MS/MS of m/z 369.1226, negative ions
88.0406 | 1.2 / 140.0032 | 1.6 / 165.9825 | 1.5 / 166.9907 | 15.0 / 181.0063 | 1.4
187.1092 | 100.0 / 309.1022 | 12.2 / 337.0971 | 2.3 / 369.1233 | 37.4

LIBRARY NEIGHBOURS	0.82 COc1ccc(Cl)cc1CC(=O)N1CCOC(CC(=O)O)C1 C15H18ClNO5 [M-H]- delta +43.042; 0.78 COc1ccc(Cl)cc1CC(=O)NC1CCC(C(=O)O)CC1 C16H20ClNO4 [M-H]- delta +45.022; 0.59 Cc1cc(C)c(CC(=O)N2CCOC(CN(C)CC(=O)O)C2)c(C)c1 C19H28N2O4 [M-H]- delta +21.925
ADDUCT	[M-H]-
CANDIDATE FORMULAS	C17H23ClN2O5 (+0.9 ppm), C16H23N2O6P (+1.4 ppm), C16H28Cl2O5 (-4.1 ppm), C9H20F2N10S2 (+4.6 ppm), C12H21ClF2N6O3 (-8.9 ppm); 109 CHNOPSFCl formulas within 10 ppm
FORMULA	C17H23ClN2O5
GROUPS	carboxylic acid; amide; methoxy; tertiary amine; benzene ring; morpholine; aryl chloride
SMILES	COc1ccc(Cl)cc1CC(=O)N1CCOC(CN(C)CC(=O)O)C1
INSTRUMENT	Bruker timsTOF Pro 2
COLLISION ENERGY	stepped 20/40/60 eV
CCS	181.8
